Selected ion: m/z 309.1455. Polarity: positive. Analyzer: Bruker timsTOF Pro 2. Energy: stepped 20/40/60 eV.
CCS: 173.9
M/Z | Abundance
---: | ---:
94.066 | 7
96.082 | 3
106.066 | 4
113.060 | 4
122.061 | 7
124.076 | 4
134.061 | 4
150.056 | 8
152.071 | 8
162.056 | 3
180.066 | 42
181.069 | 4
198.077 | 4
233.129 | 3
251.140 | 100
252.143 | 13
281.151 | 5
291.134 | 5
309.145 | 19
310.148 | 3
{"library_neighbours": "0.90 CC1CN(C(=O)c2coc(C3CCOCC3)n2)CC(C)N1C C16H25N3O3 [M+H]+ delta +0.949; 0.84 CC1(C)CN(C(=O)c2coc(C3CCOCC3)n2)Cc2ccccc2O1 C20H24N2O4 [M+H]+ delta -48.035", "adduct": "[M+H]+", "formula": "C15H20N2O5", "fragments": "291.134 C15H19N2O4+, 281.151 C14H21N2O4+, 251.140 C13H19N2O3+, 180.066 C9H10NO3+, 152.071 C8H10NO2+, 150.056 C8H8NO2+, 122.061 C7H8NO+, 94.066 C6H8N+", "smiles": "CC1(C)COC(=O)C1NC(=O)c1coc(C2CCOCC2)n1"}
